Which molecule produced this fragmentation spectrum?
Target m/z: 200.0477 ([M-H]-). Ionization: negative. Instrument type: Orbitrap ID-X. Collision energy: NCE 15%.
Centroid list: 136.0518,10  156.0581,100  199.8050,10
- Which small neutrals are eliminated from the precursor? CO2 (carbon dioxide) to 156.0581
- Neutral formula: C7H8FN3O3
- Which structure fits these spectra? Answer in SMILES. O=C(O)c1cn(C2COCC2F)nn1
